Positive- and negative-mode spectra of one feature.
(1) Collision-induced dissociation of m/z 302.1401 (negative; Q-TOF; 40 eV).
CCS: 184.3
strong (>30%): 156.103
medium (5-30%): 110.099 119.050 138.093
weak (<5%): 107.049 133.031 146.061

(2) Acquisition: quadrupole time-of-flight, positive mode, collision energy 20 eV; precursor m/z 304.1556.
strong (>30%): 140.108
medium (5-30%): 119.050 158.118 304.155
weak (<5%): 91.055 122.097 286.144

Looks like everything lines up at 303.1474 from 302.1401 as [M-H]-, 303.1483 from 304.1556 as [M+H]+ neutral.
From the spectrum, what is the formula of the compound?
C17H21NO4
Annotate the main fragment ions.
from the [M-H]- precursor, 156.103 C8H14NO2-; 138.093 C8H12NO-; 119.050 C8H7O-; 110.099 C7H12N-; 107.049 C7H7O-
Structure, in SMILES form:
O=C(O)CCC1CCCCN1C(=O)C1COc2ccccc21
